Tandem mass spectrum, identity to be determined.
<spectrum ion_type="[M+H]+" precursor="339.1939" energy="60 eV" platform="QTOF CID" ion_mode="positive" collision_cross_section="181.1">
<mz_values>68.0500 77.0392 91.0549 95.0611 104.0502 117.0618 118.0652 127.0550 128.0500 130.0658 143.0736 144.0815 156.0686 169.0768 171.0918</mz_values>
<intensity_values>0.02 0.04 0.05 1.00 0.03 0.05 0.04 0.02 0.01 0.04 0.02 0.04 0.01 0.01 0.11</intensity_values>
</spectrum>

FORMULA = C18H22N6O
SMILES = CN(Cc1cnn(C)c1)C(=O)NCCc1ccn(-c2ccccc2)n1
